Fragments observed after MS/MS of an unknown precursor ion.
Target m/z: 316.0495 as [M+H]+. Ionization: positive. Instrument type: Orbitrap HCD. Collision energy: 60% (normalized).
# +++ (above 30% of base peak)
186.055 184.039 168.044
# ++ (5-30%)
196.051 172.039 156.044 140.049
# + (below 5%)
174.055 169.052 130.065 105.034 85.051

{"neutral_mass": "315.0426", "precursor_ion": "C13H10N5O3S+", "fragments": "168.044 C11H6NO+; 140.049 C10H6N+; 85.051 C2H5N4+", "diagnostic_ions": "105.034 = benzoyl", "formula": "C13H9N5O3S", "rdbe": "12", "groups": "lactam, sulfonamide, benzene ring", "smiles": "O=C1Nc2ccc(S(=O)(=O)Nc3ncn[nH]3)c3cccc1c23", "name": "2-oxo-N-(1H-1,2,4-triazol-5-yl)-1,2-dihydrobenzo[cd]indole-6-sulfonamide"}
